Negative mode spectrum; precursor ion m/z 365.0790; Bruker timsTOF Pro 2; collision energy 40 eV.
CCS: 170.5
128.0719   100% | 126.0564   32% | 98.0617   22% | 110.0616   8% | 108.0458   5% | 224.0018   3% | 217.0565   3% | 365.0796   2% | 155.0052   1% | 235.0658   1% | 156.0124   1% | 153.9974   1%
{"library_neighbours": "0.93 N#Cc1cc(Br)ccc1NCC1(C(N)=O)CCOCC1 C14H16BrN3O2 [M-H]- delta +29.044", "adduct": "[M-H]-", "candidate_formulas": "C14H17F3N2O4S (+0.4 ppm), C10H16F5N4O3P (-4.8 ppm), C17H14N6O2S (-9.9 ppm); 147 CHNOPSFCl formulas within 10 ppm", "formula": "C14H17F3N2O4S", "fragments": "128.0719 C6H10NO2-; 126.0564 C6H8NO2-; 110.0616 C6H8NO-; 108.0458 C6H6NO-; 98.0617 C5H8NO-", "rdbe": "6", "smiles": "NC(=O)C1(CNc2ccccc2S(=O)(=O)C(F)(F)F)CCOCC1"}
